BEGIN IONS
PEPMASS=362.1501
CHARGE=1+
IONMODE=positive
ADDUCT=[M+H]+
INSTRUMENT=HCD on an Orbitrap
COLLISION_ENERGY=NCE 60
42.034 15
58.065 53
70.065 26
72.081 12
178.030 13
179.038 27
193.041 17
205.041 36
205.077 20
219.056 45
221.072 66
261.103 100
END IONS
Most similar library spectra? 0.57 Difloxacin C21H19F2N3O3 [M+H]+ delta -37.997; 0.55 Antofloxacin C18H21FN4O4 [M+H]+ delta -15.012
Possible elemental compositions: C10H24FN5O6S (-0.9 ppm), C9H19F4N9S (+2.2 ppm), C18H20FN3O4 (-2.7 ppm), C11H26ClFN5O3P (-4.9 ppm); 39 CHNOPSFCl formulas within 5 ppm
From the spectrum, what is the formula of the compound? C18H20FN3O4
Interpreted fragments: 261.103 C14H14FN2O2+; 221.072 C11H10FN2O2+; 58.065 C3H8N+
Likely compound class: Quinoline carboxylic acids
Proposed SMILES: CC1COc2c(N3CCN(C)CC3)c(F)cc3c(=O)c(C(=O)O)cn1c23
Record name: Levofloxacin
Has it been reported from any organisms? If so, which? Streptomyces hygroscopicus
